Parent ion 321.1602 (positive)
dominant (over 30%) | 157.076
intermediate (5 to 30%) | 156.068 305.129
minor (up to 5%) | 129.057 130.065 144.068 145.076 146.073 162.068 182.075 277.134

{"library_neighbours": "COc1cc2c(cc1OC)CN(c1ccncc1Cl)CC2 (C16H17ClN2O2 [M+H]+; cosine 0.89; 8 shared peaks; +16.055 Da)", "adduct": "[M+H]+", "neutral_mass": "320.1525", "formula": "C20H20N2O2", "groups": "methoxy; benzene ring; pyridine", "smiles": "C1CN(c2ccnc3ccccc23)Cc2cc(OC)c(OC)cc21", "name": "4-(6,7-dimethoxy-1,2,3,4-tetrahydroisoquinolin-2-yl)quinoline", "instrument": "Orbitrap ID-X", "collision_energy": "60% (normalized)"}
